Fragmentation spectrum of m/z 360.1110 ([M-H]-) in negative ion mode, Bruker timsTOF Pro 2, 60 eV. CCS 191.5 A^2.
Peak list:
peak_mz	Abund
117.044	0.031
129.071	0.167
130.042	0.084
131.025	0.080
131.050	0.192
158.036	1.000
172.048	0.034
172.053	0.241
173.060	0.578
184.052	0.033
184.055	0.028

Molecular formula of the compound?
C19H15N5O3
Substructures:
amide, benzene ring
Structure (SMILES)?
Cc1ccc2c(=O)cc(C(=O)Nc3ccc(-n4ncnn4)cc3)oc2c1C
